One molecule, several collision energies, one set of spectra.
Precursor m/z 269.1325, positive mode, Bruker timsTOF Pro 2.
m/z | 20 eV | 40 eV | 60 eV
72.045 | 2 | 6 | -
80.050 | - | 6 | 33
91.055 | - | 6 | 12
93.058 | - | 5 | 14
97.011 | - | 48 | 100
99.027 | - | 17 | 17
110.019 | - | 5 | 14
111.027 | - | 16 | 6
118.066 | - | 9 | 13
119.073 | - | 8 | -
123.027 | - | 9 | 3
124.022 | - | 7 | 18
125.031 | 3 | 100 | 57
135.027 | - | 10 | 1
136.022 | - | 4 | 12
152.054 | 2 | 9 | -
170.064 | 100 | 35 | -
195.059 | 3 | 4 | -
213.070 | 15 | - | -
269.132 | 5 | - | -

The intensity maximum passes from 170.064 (C8H12NOS+) at low energy to 97.011 (C5H5S+) at high energy.
Q: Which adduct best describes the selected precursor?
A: [M+H]+
Q: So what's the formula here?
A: C13H20N2O2S
Q: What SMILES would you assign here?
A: c1ccc(C2CN(C(=O)NC(C)(C)C)CCO2)s1
Q: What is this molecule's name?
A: N-tert-butyl-2-(thiophen-2-yl)morpholine-4-carboxamide
